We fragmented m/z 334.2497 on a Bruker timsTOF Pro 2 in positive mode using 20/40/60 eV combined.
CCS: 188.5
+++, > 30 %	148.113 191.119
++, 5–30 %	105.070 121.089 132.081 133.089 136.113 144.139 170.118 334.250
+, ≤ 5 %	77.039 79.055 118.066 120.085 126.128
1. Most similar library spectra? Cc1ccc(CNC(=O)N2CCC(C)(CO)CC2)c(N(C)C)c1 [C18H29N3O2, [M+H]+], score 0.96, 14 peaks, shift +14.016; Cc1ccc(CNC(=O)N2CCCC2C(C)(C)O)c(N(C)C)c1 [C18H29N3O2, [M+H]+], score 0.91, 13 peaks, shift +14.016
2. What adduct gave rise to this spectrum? [M+H]+
3. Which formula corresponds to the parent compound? C19H31N3O2
4. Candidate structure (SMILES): CCC1(CO)CCN(C(=O)NCc2ccc(C)cc2N(C)C)CC1
